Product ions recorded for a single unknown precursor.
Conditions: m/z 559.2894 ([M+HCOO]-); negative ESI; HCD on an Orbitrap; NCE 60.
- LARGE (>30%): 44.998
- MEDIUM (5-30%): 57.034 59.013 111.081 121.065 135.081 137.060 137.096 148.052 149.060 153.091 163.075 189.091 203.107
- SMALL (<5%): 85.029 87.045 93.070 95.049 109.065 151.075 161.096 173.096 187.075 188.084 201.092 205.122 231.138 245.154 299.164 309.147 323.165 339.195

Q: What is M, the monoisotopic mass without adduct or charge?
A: 514.2931
Q: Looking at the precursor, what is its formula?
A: C31H43O9-
Q: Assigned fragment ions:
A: 203.107 C13H15O2-; 163.075 C10H11O2-; 137.096 C9H13O-; 137.060 C8H9O2-; 121.065 C8H9O-
Q: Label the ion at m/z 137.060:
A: C8H9O2-
Q: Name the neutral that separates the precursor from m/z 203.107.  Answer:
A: C18H28O7
Q: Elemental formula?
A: C30H42O7
Q: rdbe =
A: 10
Q: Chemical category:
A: Lipids and lipid-like molecules / Steroids and steroid derivatives
Q: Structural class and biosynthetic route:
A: Terpenoids; Triterpenoids; Cucurbitane triterpenoids
Q: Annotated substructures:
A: ketone; alcohol; steroid-type tetracycle
Q: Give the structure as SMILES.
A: CC(C)(O)C=CC(=O)C(C)(O)C1C(O)CC2(C)C3CC=C4C(C=C(O)C(=O)C4(C)C)C3(C)C(=O)CC12C
Q: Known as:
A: Cucurbitacin I
Q: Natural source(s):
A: Ecballium elaterium, Bryonia dioica, Bryonia alba and others
